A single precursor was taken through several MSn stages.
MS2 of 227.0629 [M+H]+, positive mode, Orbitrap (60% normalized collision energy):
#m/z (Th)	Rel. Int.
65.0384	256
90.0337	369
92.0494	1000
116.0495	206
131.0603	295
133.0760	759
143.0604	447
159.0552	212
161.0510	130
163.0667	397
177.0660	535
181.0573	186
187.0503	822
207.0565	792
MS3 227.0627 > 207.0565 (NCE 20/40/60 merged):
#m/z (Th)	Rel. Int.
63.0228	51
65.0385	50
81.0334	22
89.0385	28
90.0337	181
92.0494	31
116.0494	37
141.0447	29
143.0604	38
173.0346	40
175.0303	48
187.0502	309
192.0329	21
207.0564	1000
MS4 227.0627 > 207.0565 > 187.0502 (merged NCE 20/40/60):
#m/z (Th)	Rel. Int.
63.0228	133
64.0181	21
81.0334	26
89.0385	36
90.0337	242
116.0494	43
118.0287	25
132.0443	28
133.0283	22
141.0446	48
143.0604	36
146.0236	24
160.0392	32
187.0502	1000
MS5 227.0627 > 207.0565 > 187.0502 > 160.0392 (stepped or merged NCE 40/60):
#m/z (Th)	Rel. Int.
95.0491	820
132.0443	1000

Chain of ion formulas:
C10H9F2N2O2+ -(FH)-> C10H8FN2O2+ -(FH)-> C10H7N2O2+ -(CHN)-> C9H6NO2+
Question: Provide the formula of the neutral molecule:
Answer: C10H8F2N2O2
Question: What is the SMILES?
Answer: Cn1c(C(F)F)nc2cc(C(=O)O)ccc21
